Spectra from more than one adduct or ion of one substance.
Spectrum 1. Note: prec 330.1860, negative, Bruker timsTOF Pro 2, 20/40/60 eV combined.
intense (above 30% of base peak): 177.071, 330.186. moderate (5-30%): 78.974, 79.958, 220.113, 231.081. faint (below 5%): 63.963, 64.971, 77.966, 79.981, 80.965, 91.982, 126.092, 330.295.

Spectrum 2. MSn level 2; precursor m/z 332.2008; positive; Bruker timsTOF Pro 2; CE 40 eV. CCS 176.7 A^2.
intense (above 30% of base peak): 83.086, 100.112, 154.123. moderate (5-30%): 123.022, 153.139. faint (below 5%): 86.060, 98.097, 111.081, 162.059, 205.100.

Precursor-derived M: 331.1933 from 330.1860 as [M-H]-; 331.1935 from 332.2008 as [M+H]+.
1. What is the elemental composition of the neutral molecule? C15H29N3O3S
2. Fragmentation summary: from the [M+H]+ precursor, 154.123 C9H16NO+; 153.139 C9H17N2+; 123.022 C2H7N2O2S+; 100.112 C6H14N+; 83.086 C6H11+
3. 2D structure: CC1CCCN(S(=O)(=O)NCCNC(=O)CC2CCCC2)C1
